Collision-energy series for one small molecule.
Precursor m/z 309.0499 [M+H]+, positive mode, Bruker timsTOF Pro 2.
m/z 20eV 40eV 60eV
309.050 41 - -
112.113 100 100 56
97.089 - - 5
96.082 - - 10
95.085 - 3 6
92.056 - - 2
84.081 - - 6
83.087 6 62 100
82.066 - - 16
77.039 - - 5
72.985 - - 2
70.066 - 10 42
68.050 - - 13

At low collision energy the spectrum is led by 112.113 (C7H14N+); at high energy, 83.087 (C6H11+) takes over.
Fragmentation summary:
112.113 C7H14N+; 96.082 C6H10N+; 83.087 C6H11+; 82.066 C5H8N+; 70.066 C4H8N+; 68.050 C4H6N+
Candidate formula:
C11H17ClN2O2S2
Predicted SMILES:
CC1(C)CNCCC1NS(=O)(=O)c1sccc1Cl
